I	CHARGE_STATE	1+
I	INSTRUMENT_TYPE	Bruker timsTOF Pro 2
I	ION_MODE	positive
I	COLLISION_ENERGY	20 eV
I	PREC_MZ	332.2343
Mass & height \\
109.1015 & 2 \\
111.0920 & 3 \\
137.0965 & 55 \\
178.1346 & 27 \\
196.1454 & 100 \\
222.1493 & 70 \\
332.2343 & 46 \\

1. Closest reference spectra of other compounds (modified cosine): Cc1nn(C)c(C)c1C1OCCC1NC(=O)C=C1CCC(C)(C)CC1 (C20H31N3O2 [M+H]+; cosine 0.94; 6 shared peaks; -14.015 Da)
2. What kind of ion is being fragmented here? [M+H]+
3. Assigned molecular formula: C19H29N3O2
4. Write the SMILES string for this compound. Cc1nn(C)c(C)c1C1OCCC1NC(=O)C=C1CCC(C)CC1
